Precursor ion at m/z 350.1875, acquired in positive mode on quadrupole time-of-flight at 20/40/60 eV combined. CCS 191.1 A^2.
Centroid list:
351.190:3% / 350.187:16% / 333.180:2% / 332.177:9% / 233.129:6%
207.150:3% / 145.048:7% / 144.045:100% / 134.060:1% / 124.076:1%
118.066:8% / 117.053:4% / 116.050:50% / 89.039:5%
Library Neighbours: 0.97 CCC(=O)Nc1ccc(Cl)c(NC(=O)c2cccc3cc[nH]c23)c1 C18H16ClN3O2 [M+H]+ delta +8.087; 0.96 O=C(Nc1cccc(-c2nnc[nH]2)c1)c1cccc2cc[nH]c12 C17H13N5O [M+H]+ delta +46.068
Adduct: [M+H]+
Formula: C21H23N3O2
Fragments: 332.177 C21H22N3O+; 233.129 C13H17N2O2+; 144.045 C9H6NO+; 118.066 C8H8N+; 116.050 C8H6N+
Neutral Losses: H2O (water) to 332.177
Smiles: Cc1ccc(NC(=O)c2cccc3cc[nH]c23)cc1NC(=O)C(C)(C)C
